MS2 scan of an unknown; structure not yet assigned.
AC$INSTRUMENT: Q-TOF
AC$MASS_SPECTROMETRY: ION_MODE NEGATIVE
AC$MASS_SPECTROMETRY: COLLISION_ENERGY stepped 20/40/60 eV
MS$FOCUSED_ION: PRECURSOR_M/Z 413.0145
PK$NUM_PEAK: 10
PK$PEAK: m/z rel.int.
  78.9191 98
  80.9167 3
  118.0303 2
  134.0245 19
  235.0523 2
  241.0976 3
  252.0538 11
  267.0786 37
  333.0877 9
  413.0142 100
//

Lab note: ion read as [M-H]-, so M = 413.0145 + 1.0073 = 414.0218 Da.
Elemental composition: C19H15BrN2O4, +0.6 ppm, RDBE 13.
Fragment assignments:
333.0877 C19H13N2O4-, loss of hydrogen bromide (BrH)
267.0786 C15H11N2O3-, loss of C4H3BrO
252.0538 C14H8N2O3-, loss of C5H6BrO
241.0976 C14H13N2O2-, loss of C5HBrO2
134.0245 C7H4NO2-, loss of C12H10BrNO2
78.9191 Br-, loss of C19H14N2O4; bromide
Fragmentation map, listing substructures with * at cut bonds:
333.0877 *c1ccc(C(=O)Nc2ccc(C(=O)Nc3ccccc3OC)cc2)o1
267.0786 *C(=O)Nc1ccc(C(=O)Nc2ccccc2OC)cc1
252.0538 *Oc1ccccc1NC(=O)c1ccc(NC(*)=O)cc1
241.0976 *Nc1ccc(C(=O)Nc2ccccc2OC)cc1
It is 5-bromo-N-{4-[(2-methoxyphenyl)carbamoyl]phenyl}furan-2-carboxamide, C19H15BrN2O4; SMILES string COc1ccccc1NC(=O)c1ccc(NC(=O)c2ccc(Br)o2)cc1.
